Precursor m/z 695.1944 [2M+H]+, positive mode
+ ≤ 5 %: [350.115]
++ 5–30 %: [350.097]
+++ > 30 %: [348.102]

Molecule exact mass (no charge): 347.0940. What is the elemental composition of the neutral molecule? C16H17N3O4S. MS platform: Bruker timsTOF Pro 2. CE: 20 eV. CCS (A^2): 239.5.
